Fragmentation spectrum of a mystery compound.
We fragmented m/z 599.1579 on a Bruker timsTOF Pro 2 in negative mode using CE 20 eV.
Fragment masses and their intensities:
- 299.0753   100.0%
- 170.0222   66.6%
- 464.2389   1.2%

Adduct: [2M-H]-
Formula: C12H11F3N4O2
Smiles: CCC(C(=O)O)n1nnc(-c2cccc(C(F)(F)F)c2)n1
